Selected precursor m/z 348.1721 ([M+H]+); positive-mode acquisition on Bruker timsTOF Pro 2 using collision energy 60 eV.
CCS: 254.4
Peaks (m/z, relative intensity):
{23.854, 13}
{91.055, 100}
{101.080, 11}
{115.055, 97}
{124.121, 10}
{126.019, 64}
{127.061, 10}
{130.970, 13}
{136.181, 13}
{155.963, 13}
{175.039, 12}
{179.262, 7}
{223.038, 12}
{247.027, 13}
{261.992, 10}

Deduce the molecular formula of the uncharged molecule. C18H22FN3O3. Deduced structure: CCN1CCCN(C(=O)NC(C)c2cc3cccc(F)c3o2)CC1=O. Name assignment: 4-ethyl-N-[1-(7-fluoro-1-benzofuran-2-yl)ethyl]-3-oxo-1,4-diazepane-1-carboxamide.
